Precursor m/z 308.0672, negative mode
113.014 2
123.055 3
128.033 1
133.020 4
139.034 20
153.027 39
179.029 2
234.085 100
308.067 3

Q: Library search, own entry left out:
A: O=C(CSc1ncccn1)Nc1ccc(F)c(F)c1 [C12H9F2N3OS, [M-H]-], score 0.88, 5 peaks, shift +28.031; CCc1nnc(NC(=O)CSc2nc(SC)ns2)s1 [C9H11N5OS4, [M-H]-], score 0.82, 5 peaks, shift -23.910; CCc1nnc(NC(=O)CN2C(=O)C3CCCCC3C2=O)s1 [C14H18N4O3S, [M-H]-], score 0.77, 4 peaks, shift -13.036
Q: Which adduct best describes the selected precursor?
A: [M-H]-
Q: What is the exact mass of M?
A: 309.0747
Q: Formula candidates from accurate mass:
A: C14H13F2N3OS (-0.9 ppm), C17H7N7 (-5.9 ppm), C14H10F3N3O2 (+6.4 ppm), C13H18ClF2NOS (-6.8 ppm); 56 CHNOPSFCl formulas within 10 ppm
Q: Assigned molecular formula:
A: C14H13F2N3OS
Q: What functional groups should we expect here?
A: amide, thioether, benzene ring, pyrimidine, aryl fluoride
Q: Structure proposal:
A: Cc1cc(C)nc(SCC(=O)Nc2ccc(F)c(F)c2)n1
Q: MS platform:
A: Bruker timsTOF Pro 2
Q: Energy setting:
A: 20/40/60 eV combined
Q: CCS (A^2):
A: 175.0
